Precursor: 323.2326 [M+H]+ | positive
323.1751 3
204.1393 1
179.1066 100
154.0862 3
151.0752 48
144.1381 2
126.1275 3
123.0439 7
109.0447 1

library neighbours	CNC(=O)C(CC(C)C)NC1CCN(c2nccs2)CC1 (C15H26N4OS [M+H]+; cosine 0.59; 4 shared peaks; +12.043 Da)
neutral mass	322.2256
formula	C18H30N2O3
smiles	CCOc1ccc(CNCCCN2CCOCC2)cc1OCC
instrument	Orbitrap ID-X
collision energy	30% (normalized)
